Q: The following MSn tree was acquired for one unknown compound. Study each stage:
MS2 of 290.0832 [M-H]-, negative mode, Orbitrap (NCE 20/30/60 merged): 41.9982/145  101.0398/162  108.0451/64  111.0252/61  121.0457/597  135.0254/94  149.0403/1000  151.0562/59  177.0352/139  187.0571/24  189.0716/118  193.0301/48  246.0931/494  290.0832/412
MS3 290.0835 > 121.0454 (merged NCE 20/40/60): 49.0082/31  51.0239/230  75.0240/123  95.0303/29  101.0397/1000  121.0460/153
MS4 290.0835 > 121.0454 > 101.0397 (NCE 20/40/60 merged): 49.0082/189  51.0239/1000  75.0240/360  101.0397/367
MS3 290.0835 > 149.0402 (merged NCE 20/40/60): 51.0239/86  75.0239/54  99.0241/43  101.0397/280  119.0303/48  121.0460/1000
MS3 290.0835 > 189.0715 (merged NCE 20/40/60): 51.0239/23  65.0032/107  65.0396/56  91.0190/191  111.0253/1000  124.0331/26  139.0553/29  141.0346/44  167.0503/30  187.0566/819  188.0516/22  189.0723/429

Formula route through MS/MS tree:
C15H13FNO4- -(C7H7NO4)-> C8H6F- -(FH)-> C8H5-
Composition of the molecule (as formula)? C15H14FNO4
Resolved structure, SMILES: Cc1c(C(=O)N2CCCC2C(=O)O)oc2c(F)cccc12
